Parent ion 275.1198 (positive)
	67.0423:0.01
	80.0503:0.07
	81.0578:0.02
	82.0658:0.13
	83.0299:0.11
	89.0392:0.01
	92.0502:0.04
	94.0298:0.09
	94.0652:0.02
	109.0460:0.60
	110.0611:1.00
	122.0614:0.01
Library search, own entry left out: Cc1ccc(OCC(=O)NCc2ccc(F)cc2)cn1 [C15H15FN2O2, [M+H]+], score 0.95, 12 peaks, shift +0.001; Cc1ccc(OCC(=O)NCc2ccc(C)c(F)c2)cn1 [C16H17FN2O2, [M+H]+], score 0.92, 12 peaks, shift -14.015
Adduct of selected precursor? [M+H]+
Based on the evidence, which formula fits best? C15H15FN2O2
Calculated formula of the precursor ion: C15H16FN2O2+
Major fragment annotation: 109.0460 C7H6F+, 82.0658 C5H8N+
List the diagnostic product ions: 109.0460 = fluorobenzyl
Can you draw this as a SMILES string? Cc1ccc(OCC(=O)NCc2ccccc2F)cn1
Instrument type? Bruker timsTOF Pro 2
Collision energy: 60 eV
Collision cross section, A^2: 163.4
